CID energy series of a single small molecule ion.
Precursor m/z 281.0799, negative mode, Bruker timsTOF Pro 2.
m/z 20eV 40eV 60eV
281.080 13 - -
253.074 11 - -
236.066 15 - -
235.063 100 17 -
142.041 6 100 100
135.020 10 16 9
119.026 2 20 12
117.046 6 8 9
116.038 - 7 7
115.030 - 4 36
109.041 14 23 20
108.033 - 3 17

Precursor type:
[M-H]-
Fragment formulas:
135.020 C6H3N2O2-; 119.026 C6H3N2O-; 109.041 C5H5N2O-
Elemental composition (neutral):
C13H10N6O2
Predicted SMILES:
O=C(Nc1cnccc1O)c1cccc(-n2cnnn2)c1
